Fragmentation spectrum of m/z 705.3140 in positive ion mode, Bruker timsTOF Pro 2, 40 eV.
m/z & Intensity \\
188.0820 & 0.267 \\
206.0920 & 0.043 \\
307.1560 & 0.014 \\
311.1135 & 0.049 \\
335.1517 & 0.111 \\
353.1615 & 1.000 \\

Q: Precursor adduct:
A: [2M+H]+
Q: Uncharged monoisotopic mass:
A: 352.1535
Q: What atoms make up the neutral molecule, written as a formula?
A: C19H20N4O3
Q: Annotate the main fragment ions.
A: 353.1615 C19H21N4O3+, 335.1517 C19H19N4O2+, 188.0820 C10H10N3O+
Q: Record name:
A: 2-phenyl-3-{[1-(propan-2-yl)-1H-pyrazolo[3,4-b]pyridin-5-yl]formamido}propanoic acid
Q: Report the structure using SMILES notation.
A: c1ccccc1C(CNC(=O)c1cnc2c(cnn2C(C)C)c1)C(=O)O
